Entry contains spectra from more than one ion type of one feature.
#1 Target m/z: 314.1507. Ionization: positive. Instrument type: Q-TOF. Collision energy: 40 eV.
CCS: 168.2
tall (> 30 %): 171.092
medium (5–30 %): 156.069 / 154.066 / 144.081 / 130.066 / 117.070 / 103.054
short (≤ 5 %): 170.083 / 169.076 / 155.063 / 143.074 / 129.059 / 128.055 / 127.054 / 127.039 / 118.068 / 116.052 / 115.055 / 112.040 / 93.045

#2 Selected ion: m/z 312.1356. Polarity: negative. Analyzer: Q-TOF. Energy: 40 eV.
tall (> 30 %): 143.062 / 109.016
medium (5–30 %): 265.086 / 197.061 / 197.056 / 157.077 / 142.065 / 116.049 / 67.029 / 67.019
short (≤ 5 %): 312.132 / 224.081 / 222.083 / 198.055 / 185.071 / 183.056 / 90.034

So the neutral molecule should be 313.1434 from 314.1507 as [M+H]+; 313.1429 from 312.1356 as [M-H]-.
Formula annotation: C17H19N3O3
Note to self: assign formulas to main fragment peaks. from the [M+H]+ precursor, 171.092 C11H11N2+, 156.069 C10H8N2+, 144.081 C10H10N+, 130.066 C9H8N+, 103.054 C8H7+
Propose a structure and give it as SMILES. COC(=O)C1CC1C(=O)NC(C)c1cccc(-n2cccn2)c1
